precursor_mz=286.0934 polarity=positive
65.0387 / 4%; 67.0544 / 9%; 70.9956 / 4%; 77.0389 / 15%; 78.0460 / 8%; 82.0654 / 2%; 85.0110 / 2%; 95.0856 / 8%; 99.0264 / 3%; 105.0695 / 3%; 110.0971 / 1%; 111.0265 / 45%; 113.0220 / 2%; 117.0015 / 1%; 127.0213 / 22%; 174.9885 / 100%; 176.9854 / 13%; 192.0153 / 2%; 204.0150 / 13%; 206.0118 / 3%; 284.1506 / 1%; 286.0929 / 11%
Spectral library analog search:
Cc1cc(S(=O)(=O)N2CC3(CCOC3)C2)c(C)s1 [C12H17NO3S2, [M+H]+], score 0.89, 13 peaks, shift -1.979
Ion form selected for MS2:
[M+H-NH3]+
Calc. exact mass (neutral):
302.1123
Which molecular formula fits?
C13H22N2O2S2
Can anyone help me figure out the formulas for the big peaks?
204.0150 C7H10NO2S2+; 174.9885 C6H7O2S2+; 111.0265 C6H7S+
rdbe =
4
Inferred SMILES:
Cc1cc(S(=O)(=O)NCC2(N)CCCCC2)c(C)s1
Compound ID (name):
N-[(1-aminocyclohexyl)methyl]-2,5-dimethylthiophene-3-sulfonamide
MS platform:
Bruker timsTOF Pro 2
Which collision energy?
20/40/60 eV combined
CCS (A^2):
166.3
